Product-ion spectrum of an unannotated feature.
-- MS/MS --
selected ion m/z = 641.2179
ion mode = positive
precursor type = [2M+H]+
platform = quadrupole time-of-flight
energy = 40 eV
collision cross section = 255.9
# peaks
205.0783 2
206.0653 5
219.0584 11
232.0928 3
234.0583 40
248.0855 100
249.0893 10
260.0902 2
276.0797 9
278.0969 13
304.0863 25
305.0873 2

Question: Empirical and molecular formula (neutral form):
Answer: C13H16N6O2S
Question: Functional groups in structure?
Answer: amide, thiophene
Question: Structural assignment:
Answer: C(=O)(Cn1cnnn1)Nc1sc2c(c1C(N)=O)CCC(C)C2
